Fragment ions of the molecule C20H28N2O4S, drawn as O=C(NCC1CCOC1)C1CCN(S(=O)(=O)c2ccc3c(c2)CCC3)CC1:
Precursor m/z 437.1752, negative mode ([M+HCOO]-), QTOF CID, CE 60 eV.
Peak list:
117.0690 / 81, 132.0825 / 135 [C9H10N-], 181.0329 / 189 [C9H9O2S-], 182.1171 / 34 [C10H16NO2-], 196.0437 / 999 [C9H10NO2S-]
CCS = 201.4
